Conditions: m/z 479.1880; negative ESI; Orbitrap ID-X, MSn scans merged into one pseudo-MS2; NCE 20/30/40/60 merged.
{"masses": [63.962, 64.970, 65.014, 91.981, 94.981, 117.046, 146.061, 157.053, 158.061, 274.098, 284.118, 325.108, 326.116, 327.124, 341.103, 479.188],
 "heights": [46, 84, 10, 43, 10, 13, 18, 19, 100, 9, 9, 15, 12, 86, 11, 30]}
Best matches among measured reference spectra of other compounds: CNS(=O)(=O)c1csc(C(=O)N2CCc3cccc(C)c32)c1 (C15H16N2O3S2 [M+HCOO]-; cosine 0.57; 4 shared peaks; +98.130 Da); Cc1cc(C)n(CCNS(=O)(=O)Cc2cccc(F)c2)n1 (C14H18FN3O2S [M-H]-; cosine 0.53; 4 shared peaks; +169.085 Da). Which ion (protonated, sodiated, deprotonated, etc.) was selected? [M-H]-. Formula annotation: C24H28N6O3S. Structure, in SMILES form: Cc1cc2cc(Oc3ccnc(Nc4cccc(CS(=O)(=O)NCCN(C)C)c4)n3)ccc2[nH]1. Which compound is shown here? Sulfatinib.
